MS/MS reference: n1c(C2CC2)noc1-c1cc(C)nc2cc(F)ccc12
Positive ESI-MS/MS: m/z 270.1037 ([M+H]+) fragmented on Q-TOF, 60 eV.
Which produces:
107.0293:7 108.0370:9 120.0373:12 133.0453:40 135.0483:14 146.0404:24[C9H5FN+] 160.0561:29[C10H7FN+] 161.0640:100[C10H8FN+]
